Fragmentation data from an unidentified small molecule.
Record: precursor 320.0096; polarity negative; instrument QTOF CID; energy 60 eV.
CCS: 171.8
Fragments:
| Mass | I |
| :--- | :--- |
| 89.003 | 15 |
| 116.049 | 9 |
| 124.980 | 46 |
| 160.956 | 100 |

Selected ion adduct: [M-H]-. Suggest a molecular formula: C12H13Cl2NO5. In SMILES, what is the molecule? c1cc(OCC(=O)NC(COC)C(=O)O)c(Cl)cc1Cl. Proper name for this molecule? 2-[2-(2,4-dichlorophenoxy)acetamido]-3-methoxypropanoic acid.
